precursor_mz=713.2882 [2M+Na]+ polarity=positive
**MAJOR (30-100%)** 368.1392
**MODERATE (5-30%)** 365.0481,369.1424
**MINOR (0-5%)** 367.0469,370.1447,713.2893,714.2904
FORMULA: C18H20FN3O3
RDBE: 10
INSTRUMENT: Bruker timsTOF Pro 2
COLLISION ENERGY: 20 eV
CCS: 249.2
